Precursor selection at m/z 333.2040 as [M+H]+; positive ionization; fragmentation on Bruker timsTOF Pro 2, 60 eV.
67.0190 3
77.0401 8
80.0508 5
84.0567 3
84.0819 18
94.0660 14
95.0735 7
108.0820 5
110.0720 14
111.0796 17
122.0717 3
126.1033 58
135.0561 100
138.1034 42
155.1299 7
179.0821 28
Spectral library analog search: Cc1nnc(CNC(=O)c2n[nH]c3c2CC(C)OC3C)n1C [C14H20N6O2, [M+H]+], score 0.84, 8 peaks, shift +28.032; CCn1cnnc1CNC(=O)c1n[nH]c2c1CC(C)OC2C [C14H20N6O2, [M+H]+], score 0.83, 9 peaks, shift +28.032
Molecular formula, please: C16H24N6O2
Which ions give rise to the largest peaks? 138.1034 C7H12N3+, 135.0561 C7H7N2O+, 126.1033 C6H12N3+
Putative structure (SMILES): CC1Cc2c(C(=O)NCc3nnc(C(C)C)n3C)n[nH]c2C(C)O1
